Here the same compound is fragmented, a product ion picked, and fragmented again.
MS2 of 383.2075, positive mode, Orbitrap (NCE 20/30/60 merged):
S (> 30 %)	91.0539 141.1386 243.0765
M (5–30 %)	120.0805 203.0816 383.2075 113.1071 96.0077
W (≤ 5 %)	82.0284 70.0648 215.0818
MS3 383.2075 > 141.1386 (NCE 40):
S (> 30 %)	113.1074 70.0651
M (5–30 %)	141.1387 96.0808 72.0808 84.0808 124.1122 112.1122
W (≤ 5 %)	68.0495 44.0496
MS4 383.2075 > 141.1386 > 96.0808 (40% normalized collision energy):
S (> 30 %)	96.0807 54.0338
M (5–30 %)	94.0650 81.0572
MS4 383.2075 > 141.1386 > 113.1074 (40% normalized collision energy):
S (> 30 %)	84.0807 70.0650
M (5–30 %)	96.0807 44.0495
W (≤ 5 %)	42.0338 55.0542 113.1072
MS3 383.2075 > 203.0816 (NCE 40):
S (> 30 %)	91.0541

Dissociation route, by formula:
C21H27N4O3+ -(C13H10N2O3)-> C8H17N2+ -(C2H7N)-> C6H10N+
C21H27N4O3+ -(C13H10N2O3)-> C8H17N2+ -(C2H4)-> C6H13N2+
C21H27N4O3+ -(C10H16N2O)-> C11H11N2O2+
{"adduct": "[M+H]+", "formula": "C21H26N4O3", "smiles": "c1cccc(Cn2ccc(=O)n(CC(=O)N3CCC(N4CCCC4)C3)c2=O)c1"}
